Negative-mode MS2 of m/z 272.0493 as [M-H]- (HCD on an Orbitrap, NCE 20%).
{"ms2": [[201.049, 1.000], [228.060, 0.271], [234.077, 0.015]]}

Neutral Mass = 273.0572
Formula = C13H11N3O2S
Fragments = 228.060 C12H10N3S-
Smiles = Cc1ncsc1-c1nc2ccccc2n1CC(=O)O
Name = 2-[2-(4-methyl-1,3-thiazol-5-yl)-1H-1,3-benzodiazol-1-yl]acetic acid
